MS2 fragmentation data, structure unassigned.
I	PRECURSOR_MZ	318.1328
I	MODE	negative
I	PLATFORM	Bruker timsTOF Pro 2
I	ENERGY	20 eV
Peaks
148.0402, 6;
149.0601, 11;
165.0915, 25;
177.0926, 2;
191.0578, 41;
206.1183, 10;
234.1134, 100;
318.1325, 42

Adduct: [M-H]-
Formula: C15H20F3NO3
Smiles: COc1cc(C(C)NC(=O)CC(F)(F)F)ccc1OC(C)C
